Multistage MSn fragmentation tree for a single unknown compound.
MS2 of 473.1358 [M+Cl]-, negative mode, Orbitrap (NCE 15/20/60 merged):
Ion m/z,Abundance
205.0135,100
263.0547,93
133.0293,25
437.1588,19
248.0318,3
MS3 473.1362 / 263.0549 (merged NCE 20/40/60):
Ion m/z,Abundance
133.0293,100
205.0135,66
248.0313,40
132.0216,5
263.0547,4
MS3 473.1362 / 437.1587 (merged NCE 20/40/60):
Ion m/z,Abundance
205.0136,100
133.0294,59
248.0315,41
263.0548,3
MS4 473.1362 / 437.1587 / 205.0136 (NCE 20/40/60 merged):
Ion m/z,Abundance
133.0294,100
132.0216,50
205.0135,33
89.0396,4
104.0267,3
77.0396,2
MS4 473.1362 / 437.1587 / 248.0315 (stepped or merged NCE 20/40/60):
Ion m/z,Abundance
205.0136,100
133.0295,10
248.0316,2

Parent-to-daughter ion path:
C25H26ClO7-, minus C12H15ClO gives C13H11O6-
C25H26ClO7-, minus ClH gives C25H25O7-, minus C13H17O gives C12H8O6-
Which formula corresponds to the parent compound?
C25H26O7
Classification:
Fatty Acyls / Fatty acid esters
Common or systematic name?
2-O-methylbutyrolactone I
What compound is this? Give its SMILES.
COC(=O)C1(Cc2ccc(O)c(CC=C(C)C)c2)OC(=O)C(OC)=C1c1ccc(O)cc1
